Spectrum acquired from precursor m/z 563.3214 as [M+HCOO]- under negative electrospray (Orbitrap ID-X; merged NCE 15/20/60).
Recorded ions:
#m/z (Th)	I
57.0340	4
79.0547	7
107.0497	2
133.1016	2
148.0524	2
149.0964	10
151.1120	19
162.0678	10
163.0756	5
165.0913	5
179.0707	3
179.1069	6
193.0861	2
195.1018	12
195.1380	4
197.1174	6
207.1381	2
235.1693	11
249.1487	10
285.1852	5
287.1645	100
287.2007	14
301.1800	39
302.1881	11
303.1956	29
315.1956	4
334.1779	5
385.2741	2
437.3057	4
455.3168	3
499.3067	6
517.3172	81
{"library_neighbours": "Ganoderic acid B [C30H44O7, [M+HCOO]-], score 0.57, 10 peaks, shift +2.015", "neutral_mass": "518.3244", "candidate_formulas": "C21H43ClF4N8 (-0.6 ppm), C30H46O7 (-2.2 ppm), C25H50Cl2F2N2O2 (+2.8 ppm), C23H43F5N4O3 (-4.5 ppm); 67 CHNOPSFCl formulas within 5 ppm", "formula": "C30H46O7", "fragments": "517.3172 C30H45O7-; 303.1956 C19H27O3-; 301.1800 C19H25O3-; 287.2007 C19H27O2-; 287.1645 C18H23O3-; 235.1693 C15H23O2-; 195.1018 C11H15O3-; 151.1120 C10H15O-", "neutral_losses": "CH2O2 (formic acid from the adduct) to 517.3172", "np_class": "Terpenoids > Triterpenoids", "groups": "carboxylic acid, ketone, alcohol, steroid-type tetracycle", "smiles": "CC(CC(=O)CC(C)C1CC(O)C2(C)C3=C(C(=O)CC12C)C1(C)CCC(O)C(C)(C)C1CC3O)C(=O)O", "name": "Ganoderic Acid C2", "main_family": "Ganodermataceae"}
